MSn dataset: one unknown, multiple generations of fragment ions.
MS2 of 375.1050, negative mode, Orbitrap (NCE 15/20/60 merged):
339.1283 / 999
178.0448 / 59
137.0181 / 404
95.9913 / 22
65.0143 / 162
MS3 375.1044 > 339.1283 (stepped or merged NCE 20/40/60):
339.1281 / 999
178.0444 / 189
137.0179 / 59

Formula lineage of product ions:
C18H20ClN4OS- -(ClH)-> C18H19N4OS-
- Anyone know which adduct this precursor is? [M+Cl]-
- What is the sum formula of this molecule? C18H20N4OS
- Suggested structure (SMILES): Cc1nc(C)c(-c2cc(C(=O)NCCCc3ccccc3)n[nH]2)s1
